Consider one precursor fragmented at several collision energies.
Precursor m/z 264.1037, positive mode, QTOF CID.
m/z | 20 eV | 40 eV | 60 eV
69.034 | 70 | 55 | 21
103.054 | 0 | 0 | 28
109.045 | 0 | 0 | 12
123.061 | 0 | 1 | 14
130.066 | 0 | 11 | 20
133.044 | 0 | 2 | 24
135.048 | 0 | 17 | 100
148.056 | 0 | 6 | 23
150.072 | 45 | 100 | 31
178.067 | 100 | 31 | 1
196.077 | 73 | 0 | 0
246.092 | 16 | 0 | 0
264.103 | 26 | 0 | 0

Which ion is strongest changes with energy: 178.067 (C10H9FNO+) at the low end, 135.048 (C8H6FN+) at the high end.
adduct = [M+H]+
fragments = 246.092 C14H13FNO2+, 196.077 C10H11FNO2+, 178.067 C10H9FNO+, 150.072 C9H9FN+, 148.056 C9H7FN+, 135.048 C8H6FN+, 133.044 C9H6F+, 130.066 C9H8N+
formula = C14H14FNO3
smiles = O=C(O)C1Cc2cc(F)ccc2N(C(=O)C2CC2)C1
